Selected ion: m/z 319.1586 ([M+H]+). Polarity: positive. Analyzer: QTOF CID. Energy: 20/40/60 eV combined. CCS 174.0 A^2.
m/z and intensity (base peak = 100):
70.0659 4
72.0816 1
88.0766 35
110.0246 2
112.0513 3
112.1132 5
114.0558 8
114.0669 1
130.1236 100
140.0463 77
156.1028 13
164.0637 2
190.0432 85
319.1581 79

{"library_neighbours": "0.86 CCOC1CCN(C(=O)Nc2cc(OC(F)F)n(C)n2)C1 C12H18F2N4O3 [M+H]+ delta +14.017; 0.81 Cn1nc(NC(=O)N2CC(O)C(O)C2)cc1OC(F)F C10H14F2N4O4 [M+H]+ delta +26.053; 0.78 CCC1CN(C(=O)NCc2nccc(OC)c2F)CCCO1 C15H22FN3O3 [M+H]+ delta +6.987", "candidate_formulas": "C14H24FN2O3P (+1.5 ppm), C13H20F2N4O3 (+3.1 ppm), C13H23FN4O2S (-3.9 ppm); 33 CHNOPSFCl formulas within 10 ppm", "formula": "C13H20F2N4O3", "fragments": "190.0432 C6H6F2N3O2+; 130.1236 C7H16NO+; 88.0766 C4H10NO+", "smiles": "CC1CCN(C(=O)Nc2cc(OC(F)F)n(C)n2)CC(C)O1"}
